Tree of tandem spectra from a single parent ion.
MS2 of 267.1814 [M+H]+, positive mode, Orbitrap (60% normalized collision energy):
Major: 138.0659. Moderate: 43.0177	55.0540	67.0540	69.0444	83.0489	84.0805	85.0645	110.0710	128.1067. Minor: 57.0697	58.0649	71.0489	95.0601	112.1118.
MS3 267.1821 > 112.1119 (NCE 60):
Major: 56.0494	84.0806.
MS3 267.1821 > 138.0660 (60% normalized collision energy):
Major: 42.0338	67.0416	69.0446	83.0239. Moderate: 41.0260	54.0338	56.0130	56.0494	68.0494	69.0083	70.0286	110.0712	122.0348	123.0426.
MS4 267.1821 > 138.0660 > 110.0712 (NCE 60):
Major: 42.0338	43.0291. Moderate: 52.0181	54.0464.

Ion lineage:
C13H23N4O2+ -(C6H9N3O2)-> C7H14N+
C13H23N4O2+ -(C7H15NO)-> C6H8N3O+ -(CO)-> C5H8N3+
{"formula": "C13H22N4O2", "smiles": "CCN(CC1CCCO1)C(=O)Nc1cc(C)nn1C"}
